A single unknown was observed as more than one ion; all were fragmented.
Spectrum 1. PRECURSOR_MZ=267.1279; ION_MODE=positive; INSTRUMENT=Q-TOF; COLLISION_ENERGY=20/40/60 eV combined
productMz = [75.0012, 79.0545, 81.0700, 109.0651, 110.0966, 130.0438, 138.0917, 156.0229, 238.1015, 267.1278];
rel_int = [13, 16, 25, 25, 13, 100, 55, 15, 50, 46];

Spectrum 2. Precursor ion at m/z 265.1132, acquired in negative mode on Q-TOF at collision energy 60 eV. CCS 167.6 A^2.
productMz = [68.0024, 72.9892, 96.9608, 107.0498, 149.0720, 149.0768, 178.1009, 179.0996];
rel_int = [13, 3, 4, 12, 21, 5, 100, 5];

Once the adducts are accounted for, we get 266.1206 from 267.1279 as [M+H]+; 266.1205 from 265.1132 as [M-H]-.
1. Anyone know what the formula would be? C12H18N4OS
2. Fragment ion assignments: from the [M+H]+ precursor, 238.1015 C11H16N3OS+, 138.0917 C8H12NO+, 130.0438 C4H8N3S+, 109.0651 C7H9O+, 81.0700 C6H9+
3. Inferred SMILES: CCc1nnc(NC(=O)C2CC23CCNCC3)s1
4. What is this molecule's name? N-(5-ethyl-1,3,4-thiadiazol-2-yl)-6-azaspiro[2.5]octane-1-carboxamide
